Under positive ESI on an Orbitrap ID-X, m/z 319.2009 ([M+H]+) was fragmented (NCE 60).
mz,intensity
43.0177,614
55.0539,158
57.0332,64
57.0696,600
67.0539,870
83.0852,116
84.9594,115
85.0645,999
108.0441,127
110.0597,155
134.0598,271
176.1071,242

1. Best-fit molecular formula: C18H26N2O3
2. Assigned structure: O=C(Nc1ccccc1OCC1CCCO1)NC1CCCCC1
3. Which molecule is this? N-cyclohexyl-N'-[2-(tetrahydro-2-furanylmethoxy)phenyl]urea
